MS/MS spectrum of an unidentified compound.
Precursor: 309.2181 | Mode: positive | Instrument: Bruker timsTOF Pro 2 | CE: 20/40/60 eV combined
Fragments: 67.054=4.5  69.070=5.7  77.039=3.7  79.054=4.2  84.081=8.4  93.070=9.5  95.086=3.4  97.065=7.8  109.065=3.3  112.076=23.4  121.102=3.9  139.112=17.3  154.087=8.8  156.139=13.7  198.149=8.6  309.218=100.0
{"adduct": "[M+H]+", "formula": "C17H28N2O3", "groups": "amide, lactam", "smiles": "CC1(C)C(NC(=O)CC2CCCCC(=O)N2)C2CCCOC21", "name": "N-{8,8-dimethyl-2-oxabicyclo[4.2.0]octan-7-yl}-2-(7-oxoazepan-2-yl)acetamide"}
